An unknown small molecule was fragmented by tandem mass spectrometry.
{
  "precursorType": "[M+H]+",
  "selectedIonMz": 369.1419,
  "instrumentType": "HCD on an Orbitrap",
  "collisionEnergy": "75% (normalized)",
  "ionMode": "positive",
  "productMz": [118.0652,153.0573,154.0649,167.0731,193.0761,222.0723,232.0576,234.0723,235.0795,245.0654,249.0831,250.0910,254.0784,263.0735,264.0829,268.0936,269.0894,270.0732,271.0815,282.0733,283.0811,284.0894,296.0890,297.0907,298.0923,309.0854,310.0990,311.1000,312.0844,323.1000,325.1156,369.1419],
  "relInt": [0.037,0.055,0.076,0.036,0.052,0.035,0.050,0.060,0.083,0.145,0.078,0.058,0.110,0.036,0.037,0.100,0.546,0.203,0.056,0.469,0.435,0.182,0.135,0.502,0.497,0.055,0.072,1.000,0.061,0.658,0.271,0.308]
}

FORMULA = C21H18F2N2O2
GROUPS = phenol, aniline nitrogen, benzene ring, pyridine, morpholine, aryl fluoride
SMILES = c1(F)cc(-c2cnccc2-c2ccc(N3CCOCC3)cc2)cc(F)c1O
